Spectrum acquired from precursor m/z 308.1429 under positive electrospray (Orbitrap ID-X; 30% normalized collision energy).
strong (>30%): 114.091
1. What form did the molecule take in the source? [M+H]+
2. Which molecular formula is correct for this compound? C15H21N3O2S
3. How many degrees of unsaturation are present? 7
4. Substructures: tertiary amine, thioether, benzene ring, morpholine, imidazole
5. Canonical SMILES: CCOc1ccc2nc(SCCN3CCOCC3)[nH]c2c1
6. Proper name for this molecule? Fabomotizole
